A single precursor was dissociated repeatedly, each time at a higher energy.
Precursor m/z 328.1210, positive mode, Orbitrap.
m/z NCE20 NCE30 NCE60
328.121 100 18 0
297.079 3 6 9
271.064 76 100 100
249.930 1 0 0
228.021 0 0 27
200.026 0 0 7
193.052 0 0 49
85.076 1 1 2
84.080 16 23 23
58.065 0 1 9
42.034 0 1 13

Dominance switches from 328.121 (C18H19ClN3O+) to 271.064 (C15H12ClN2O+) across the collision energy range.
Adduct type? [M+H]+. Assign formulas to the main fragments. 271.064 C15H12ClN2O+; 228.021 C13H7ClNO+; 193.052 C10H10ClN2+; 84.080 C5H10N+; 42.034 C2H4N+. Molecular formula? C18H18ClN3O. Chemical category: Organoheterocyclic compounds > Benzoxazepines > Dibenzoxazepines. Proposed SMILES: CN1CCN(C2=Nc3ccccc3Oc3ccc(Cl)cc32)CC1. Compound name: loxapine.
